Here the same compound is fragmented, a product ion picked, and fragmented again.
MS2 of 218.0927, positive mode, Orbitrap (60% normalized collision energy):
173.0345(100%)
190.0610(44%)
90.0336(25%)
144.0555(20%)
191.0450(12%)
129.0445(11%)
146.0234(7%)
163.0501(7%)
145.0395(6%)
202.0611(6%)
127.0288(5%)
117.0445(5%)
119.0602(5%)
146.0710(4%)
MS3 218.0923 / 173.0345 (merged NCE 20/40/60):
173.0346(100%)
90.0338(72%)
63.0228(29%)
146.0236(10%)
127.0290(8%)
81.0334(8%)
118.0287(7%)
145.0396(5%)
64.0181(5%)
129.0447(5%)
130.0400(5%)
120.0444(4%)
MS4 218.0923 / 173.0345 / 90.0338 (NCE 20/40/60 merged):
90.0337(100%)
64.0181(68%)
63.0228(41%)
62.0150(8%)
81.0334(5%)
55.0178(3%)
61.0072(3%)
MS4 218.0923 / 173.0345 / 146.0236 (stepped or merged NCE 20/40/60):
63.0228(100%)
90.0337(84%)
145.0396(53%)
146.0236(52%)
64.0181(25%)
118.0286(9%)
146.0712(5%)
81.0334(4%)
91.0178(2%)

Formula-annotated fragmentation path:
C11H12N3O2+, minus C2H7N gives C9H5N2O2+, minus CHN gives C8H4NO2+
adduct	[M+H]+
formula	C11H11N3O2
smiles	CCNc1ncnc2cc(C(=O)O)ccc12
name	4-(ethylamino)quinazoline-7-carboxylic acid
